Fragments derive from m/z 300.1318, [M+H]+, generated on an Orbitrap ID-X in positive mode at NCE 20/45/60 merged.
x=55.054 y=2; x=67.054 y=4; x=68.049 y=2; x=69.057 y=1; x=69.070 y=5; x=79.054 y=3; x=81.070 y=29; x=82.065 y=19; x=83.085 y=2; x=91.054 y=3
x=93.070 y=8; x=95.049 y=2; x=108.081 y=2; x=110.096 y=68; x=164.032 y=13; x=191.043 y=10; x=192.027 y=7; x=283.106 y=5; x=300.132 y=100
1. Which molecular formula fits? C14H16F3N3O
2. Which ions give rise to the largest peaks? 191.043 C7H6F3N2O+, 110.096 C7H12N+, 93.070 C7H9+, 82.065 C5H8N+, 81.070 C6H9+
3. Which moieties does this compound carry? amide; secondary amine; pyridine; pyrrolidine; trifluoromethyl
4. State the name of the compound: N-{octahydrocyclopenta[b]pyrrol-3a-yl}-4-(trifluoromethyl)pyridine-2-carboxamide
5. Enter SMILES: O=C(NC12CCCC1NCC2)c1cc(C(F)(F)F)ccn1
